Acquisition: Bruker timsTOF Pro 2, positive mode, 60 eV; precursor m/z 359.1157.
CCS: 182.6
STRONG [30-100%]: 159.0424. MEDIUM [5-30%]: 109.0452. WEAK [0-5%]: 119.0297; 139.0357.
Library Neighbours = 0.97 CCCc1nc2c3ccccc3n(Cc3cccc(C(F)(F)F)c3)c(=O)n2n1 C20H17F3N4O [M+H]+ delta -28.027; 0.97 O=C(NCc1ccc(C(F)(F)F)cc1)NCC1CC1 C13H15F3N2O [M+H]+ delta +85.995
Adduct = [M+H]+
Candidate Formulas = C10H15FN10O2S (0.0 ppm), C15H17F3N4OS (+2.5 ppm), C11H19F5O7 (+9.3 ppm); 103 CHNOPSFCl formulas within 10 ppm
Formula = C15H17F3N4OS
Precursor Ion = C15H18F3N4OS+
Fragments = 159.0424 C8H6F3+; 109.0452 C7H6F+
Smiles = CCc1nnc(NC(=O)CN(C)Cc2ccc(C(F)(F)F)cc2)s1
Name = N-(5-ethyl-1,3,4-thiadiazol-2-yl)-2-[methyl({[4-(trifluoromethyl)phenyl]methyl})amino]acetamide
